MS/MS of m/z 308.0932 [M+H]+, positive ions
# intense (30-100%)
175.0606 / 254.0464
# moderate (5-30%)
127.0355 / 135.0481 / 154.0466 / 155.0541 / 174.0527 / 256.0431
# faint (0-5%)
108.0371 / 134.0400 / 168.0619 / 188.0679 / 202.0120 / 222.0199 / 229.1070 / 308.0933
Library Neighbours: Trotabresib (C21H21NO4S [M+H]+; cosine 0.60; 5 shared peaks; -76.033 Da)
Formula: C13H16F3NO2S
Fragments: 254.0464 C9H11F3NO2S+, 229.1070 C12H14F3N+, 188.0679 C9H9F3N+, 174.0527 C8H7F3N+, 154.0466 C8H6F2N+, 127.0355 C7H5F2+
Smiles: O=S(C)(=O)c1ccc(N(C)CC2CC2)c(C(F)(F)F)c1
Instrument: Bruker timsTOF Pro 2
Collision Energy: stepped 20/40/60 eV
Ccs: 165.9
